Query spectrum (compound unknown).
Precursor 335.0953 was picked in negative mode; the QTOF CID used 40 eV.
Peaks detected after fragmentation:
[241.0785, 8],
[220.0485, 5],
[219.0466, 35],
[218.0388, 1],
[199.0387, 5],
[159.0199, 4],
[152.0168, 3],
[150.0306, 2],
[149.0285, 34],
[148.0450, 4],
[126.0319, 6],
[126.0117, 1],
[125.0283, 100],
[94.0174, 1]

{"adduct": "[M-H]-", "formula": "C18H13FN4O2", "smiles": "N#Cc1cccc(COc2ccc(NC(=O)c3cc[nH]n3)cc2F)c1"}
